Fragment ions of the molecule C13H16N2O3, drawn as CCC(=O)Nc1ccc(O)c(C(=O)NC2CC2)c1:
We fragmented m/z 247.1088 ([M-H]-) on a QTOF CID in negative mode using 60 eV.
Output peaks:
tall: 107.039 [C6H5NO-]
medium: 78.035 [C5H4N-] / 93.035 [C6H5O-] / 118.030 [C7H4NO-] / 119.050 / 134.025 [C7H4NO2-]
short: 106.031 [C6H4NO-]
Ion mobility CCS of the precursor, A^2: 161.9
